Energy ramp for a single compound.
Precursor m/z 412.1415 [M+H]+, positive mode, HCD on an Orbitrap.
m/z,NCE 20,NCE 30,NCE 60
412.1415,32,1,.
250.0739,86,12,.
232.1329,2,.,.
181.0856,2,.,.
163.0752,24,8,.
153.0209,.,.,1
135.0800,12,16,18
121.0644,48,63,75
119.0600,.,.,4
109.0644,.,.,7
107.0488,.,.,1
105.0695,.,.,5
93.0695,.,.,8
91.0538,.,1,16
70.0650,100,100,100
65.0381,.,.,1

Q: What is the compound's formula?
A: C22H22ClN3O3
Q: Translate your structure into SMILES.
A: COc1ccccc1CCC(=O)N1CCCC1c1nc(-c2cccc(Cl)c2)no1
Q: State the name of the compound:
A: 1-{2-[3-(3-CHLOROPHENYL)-1,2,4-OXADIAZOL-5-YL]PYRROLIDIN-1-YL}-3-(2-METHOXYPHENYL)PROPAN-1-ONE
